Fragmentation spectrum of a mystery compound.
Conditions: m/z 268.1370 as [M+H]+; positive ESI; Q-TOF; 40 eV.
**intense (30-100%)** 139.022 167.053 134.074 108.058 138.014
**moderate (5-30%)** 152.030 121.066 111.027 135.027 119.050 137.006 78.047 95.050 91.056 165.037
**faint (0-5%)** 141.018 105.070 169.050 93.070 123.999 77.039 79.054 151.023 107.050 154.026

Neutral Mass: 267.1293
Precursor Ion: C14H22NO2S+
Fragments: 167.053 C9H11OS+, 152.030 C8H8OS+, 139.022 C7H7OS+, 138.014 C7H6OS+, 108.058 C7H8O+
Formula: C14H21NO2S
Rdbe: 5
Groups: amide; methoxy; thioether; benzene ring
Smiles: COc1ccc(SC(C)C(=O)NC(C)(C)C)cc1
Name: N-tert-butyl-2-[(4-methoxyphenyl)sulfanyl]propanamide
